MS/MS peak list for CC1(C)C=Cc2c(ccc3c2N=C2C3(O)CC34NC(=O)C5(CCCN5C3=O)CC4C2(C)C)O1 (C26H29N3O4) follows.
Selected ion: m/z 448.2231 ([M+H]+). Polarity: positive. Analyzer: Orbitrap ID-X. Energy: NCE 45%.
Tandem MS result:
152.0581	22
165.0661	48
212.0710	23
214.0866	94
215.0945	23
227.0944	23
357.1598	20
379.1527	19
380.1605	35
385.1913	100
430.2126	32
448.2229	19
